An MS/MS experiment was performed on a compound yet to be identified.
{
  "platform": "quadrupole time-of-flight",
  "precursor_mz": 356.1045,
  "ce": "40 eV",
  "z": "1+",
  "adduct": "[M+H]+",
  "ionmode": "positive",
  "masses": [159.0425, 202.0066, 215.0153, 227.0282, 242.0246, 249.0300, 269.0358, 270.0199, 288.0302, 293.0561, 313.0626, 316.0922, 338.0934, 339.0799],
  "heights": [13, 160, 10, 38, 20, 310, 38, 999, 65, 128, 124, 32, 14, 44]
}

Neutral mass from [M+H]+: 356.1045 - 1.0073 = 355.0972 Da.
Of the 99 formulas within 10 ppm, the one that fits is C16H16F3N3OS (+1.7 ppm, RDBE 9).
Assign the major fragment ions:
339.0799 C16H14F3N2OS+, loss of ammonia (H3N)
316.0922 C16H15FN3OS+, loss of F2H2
313.0626 C14H12F3N2OS+, loss of C2H5N
293.0561 C14H11F2N2OS+, loss of C2H6FN
288.0302 C15H8F2NOS+, loss of CH9FN2
270.0199 C12H7F3NOS+, loss of C4H10N2
269.0358 C12H8F3N2S+, loss of C4H9NO
227.0282 C12H7N2OS+, loss of C4H10F3N
Give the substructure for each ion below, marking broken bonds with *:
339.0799 *CCN(CC*)C(=O)c1csc(Cc2cccc(C(F)(F)F)c2)n1
270.0199 *C(=O)c1csc(Cc2cccc(C(F)(F)F)c2)n1
What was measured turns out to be O=C(c1csc(Cc2cccc(C(F)(F)F)c2)n1)N1CCNCC1, i.e. C16H16F3N3OS.
